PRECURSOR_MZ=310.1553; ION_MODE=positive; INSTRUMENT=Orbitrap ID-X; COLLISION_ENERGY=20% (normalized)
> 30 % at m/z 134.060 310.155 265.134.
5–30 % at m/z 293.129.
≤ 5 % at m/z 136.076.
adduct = [M+H]+
formula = C18H19N3O2
fragments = 293.129 C18H17N2O2+, 265.134 C17H17N2O+, 136.076 C8H10NO+, 134.060 C8H8NO+
neutral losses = H3N (ammonia) to 293.129, CH3NO (formamide (or NH3 + CO)) to 265.134
groups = amide; benzene ring; pyridine
smiles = c1cccc2c1CC(C(N)=O)N(C(=O)c1ccc(C)nc1C)C2
